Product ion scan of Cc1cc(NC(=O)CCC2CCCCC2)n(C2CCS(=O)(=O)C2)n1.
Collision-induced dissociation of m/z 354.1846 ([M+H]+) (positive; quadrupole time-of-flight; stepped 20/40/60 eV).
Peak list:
79.0546 (4), 93.0704 (8), 98.0717 (33), 119.0167 (12), 121.1017 (13), 216.0806 (41), 236.1764 (7), 354.1853 (100)
CCS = 189.8
